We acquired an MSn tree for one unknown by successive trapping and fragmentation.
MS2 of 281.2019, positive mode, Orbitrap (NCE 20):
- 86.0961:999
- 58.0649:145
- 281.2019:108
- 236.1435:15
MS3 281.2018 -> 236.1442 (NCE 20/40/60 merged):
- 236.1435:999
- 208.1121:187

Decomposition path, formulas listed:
C19H25N2+ -(C2H7N)-> C17H18N+
Q: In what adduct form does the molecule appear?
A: [M+H]+
Q: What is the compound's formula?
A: C19H24N2
Q: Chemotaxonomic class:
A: Benzazepines / Dibenzazepines
Q: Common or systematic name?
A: imipramine
Q: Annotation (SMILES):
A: CN(C)CCCN1c2ccccc2CCc2ccccc21
